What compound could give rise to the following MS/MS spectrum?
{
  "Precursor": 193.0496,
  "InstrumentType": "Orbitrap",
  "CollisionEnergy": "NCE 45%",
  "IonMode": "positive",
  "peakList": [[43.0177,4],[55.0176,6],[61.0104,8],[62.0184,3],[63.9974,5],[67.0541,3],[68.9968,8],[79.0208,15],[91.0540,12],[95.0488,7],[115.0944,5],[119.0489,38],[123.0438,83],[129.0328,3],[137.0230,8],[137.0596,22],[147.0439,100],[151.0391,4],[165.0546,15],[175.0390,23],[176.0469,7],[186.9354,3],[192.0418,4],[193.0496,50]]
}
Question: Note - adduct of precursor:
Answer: [M+H]+
Question: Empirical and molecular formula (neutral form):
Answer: C10H8O4
Question: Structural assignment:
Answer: Oc1cc(O)c2c(O)cc(O)cc2c1
Question: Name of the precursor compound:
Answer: 1,3,6,8-Tetrahydroxynaphthalene
